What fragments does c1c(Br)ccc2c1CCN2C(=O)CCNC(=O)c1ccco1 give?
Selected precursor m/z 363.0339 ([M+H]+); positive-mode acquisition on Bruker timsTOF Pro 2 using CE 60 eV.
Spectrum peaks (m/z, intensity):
strong (>30%): 95.013 [C5H3O2+]
medium (5-30%): 119.074 [C8H9N+] 112.040 [C5H6NO2+]
weak (<5%): 118.065 [C8H8N+] 117.058 [C8H7N+] 124.040 [C6H6NO2+]
Collision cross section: 177.5
